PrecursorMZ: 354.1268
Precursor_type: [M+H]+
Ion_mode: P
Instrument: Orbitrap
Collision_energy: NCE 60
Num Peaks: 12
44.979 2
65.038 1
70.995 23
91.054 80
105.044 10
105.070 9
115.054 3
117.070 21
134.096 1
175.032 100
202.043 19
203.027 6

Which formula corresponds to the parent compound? C19H19N3O2S
Any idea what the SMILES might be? O=C(Cc1csc(-c2ccccn2)n1)NC(CO)Cc1ccccc1
